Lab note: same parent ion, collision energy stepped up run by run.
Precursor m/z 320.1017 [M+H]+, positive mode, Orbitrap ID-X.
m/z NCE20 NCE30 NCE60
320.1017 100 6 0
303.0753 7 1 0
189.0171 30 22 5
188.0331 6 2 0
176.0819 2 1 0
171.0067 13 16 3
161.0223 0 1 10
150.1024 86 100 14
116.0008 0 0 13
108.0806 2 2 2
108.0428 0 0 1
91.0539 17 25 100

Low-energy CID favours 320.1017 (C13H15ClN7O+), whereas high-energy CID favours 91.0539 (C7H7+).
Fragments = 171.0067 C5H4ClN4O+; 150.1024 C8H12N3+; 91.0539 C7H7+
Formula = C13H14ClN7O
Name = Benzamil
Smiles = c1cccc(CN=C(N)NC(=O)c2nc(Cl)c(N)nc2N)c1
